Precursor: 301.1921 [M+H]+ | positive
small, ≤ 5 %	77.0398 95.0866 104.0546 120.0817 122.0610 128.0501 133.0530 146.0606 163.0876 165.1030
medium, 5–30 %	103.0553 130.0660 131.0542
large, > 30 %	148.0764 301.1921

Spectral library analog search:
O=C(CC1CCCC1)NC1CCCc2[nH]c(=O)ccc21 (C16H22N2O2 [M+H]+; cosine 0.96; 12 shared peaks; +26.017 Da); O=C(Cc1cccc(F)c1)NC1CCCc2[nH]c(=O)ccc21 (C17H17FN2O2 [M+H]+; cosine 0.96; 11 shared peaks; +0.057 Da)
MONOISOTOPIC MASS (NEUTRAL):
300.1838
Q: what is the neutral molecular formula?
C18H24N2O2
Peak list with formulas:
148.0764 C9H10NO+, 130.0660 C9H8N+, 103.0553 C8H7+
Structure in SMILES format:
O=C(CC(C1CC1)C1CC1)NC1CCCc2[nH]c(=O)ccc21
MS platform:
Bruker timsTOF Pro 2
Which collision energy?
stepped 20/40/60 eV
Collision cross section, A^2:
179.3
